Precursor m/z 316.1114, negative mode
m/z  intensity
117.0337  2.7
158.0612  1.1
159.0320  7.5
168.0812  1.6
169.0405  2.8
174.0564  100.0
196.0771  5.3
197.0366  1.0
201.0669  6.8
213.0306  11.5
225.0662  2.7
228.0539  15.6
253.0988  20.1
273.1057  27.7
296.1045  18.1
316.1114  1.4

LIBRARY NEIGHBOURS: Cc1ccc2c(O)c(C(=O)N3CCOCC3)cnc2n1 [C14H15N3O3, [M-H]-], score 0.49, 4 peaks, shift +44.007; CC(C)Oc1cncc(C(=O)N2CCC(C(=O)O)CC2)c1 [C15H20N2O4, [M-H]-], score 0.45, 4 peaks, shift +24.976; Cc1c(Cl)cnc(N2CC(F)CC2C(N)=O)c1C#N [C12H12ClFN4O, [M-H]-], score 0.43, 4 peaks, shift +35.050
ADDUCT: [M-H]-
CANDIDATE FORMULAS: C16H16FN3O3 (+3.5 ppm), C12H15N9S (+4.9 ppm), C8H20FN5O5S (+5.5 ppm), C13H17F6NO (-8.7 ppm), C16H19ClF3N (+9.0 ppm); 51 CHNOPSFCl formulas within 10 ppm
FORMULA: C16H16FN3O3
FRAGMENTS: 296.1045 C16H14N3O3-, 273.1057 C15H14FN2O2-, 253.0988 C15H13N2O2-, 201.0669 C11H9N2O2-, 174.0564 C10H8NO2-
NEUTRAL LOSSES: FH (hydrogen fluoride) to 296.1045, CHNO (isocyanic acid) to 273.1057
SMILES: NC(=O)C1CC(F)CN1C(=O)c1cn(C)c(=O)c2ccccc12
INSTRUMENT: Bruker timsTOF Pro 2
COLLISION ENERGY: 20/40/60 eV combined
CCS: 179.6
